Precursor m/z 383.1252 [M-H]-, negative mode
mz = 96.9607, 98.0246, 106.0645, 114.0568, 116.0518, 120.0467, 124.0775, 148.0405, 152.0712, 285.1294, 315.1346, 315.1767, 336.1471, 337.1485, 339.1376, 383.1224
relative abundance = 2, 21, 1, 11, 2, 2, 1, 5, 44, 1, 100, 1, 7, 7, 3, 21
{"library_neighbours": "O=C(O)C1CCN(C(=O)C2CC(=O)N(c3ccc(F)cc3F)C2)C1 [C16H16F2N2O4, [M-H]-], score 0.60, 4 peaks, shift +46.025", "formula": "C20H20N2O6", "fragments": "315.1346 C17H19N2O4-; 152.0712 C8H10NO2-; 98.0246 C4H4NO2-", "smiles": "COc1ccc(CNC(=O)CCN2C(=O)COc3ccccc32)cc1C(=O)O", "name": "2-methoxy-5-{[3-(3-oxo-3,4-dihydro-2H-1,4-benzoxazin-4-yl)propanamido]methyl}benzoic acid", "instrument": "Bruker timsTOF Pro 2", "collision_energy": "20/40/60 eV combined", "ccs": "192.1"}
